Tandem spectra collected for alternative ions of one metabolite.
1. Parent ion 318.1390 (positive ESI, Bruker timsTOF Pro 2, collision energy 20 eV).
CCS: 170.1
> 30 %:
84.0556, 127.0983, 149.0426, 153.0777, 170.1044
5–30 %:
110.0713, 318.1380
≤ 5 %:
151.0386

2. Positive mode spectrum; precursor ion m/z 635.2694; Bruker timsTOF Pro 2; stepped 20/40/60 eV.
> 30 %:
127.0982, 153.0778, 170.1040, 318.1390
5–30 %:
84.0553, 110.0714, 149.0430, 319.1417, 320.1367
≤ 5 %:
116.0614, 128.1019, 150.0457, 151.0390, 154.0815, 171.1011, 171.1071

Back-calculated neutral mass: 317.1317 from 318.1390 as [M+H]+, 317.1311 from 635.2694 as [2M+H]+.
FORMULA	C15H19N5OS
FRAGMENTS	from the [2M+H]+ precursor, 318.1390 C15H20N5OS+; 170.1040 C6H12N5O+; 153.0778 C6H9N4O+; 149.0430 C9H9S+; 127.0982 C5H11N4+
SMILES	CC(NC(=O)NC1CCSc2ccccc21)c1nncn1C
